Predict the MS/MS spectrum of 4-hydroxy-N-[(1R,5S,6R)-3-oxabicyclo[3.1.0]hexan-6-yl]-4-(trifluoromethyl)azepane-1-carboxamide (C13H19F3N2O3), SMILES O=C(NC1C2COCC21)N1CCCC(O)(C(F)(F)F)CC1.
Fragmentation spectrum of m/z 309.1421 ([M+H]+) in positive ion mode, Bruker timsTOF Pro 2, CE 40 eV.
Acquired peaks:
mz,intensity
88.0405,48
103.0361,23
109.0455,77
123.0420,21
126.0718,20
127.0359,24
129.0516,100
146.0780,34
149.0580,75
166.0845,64
192.0634,19
210.0741,19
Collision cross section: 167.5
